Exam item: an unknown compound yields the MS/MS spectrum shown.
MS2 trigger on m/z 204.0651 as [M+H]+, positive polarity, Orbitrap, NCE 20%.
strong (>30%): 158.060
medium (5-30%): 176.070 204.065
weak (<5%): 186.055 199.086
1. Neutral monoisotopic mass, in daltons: 203.0582
2. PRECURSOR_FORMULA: C11H10NO3+
3. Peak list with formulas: 186.055 C11H8NO2+, 176.070 C10H10NO2+, 158.060 C10H8NO+
4. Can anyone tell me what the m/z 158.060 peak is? C10H8NO+
5. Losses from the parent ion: H2O (water) to 186.055, CO (carbon monoxide) to 176.070, CH2O2 (formic acid (or H2O + CO)) to 158.060
6. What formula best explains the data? C11H9NO3
7. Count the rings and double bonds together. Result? 8
8. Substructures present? carboxylic acid, benzene ring, pyridine
9. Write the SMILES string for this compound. O=C(O)Cc1cc2ccccc2c(=O)[nH]1
